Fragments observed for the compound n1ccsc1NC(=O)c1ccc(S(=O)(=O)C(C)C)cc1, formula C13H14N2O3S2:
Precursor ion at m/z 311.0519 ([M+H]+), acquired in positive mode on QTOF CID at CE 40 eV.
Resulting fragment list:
250.994[3]
211.043[16]
186.025[3]
170.992[2]
168.996[46]
121.029[100]
104.026[5]
93.034[7]
